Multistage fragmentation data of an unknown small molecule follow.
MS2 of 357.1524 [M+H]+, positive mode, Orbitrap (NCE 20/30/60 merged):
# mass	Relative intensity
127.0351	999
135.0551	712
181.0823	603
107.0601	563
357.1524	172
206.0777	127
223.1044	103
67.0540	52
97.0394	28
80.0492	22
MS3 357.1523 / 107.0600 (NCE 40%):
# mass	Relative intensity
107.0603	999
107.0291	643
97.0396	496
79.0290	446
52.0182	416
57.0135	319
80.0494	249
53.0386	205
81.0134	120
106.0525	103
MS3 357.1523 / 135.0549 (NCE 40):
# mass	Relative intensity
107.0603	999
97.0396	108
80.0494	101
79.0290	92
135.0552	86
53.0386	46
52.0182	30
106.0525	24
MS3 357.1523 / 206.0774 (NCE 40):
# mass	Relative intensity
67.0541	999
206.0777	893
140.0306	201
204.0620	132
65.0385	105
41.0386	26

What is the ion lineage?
C19H19F2N4O+, minus C13H12F2N2O gives C6H7N2+
C19H19F2N4O+, minus C12H12F2N2 gives C7H7N2O+
Question: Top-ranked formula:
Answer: C19H18F2N4O
Question: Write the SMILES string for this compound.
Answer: Fc1ccc(C2(c3noc(CCc4cnccn4)n3)CCCC2)c(F)c1
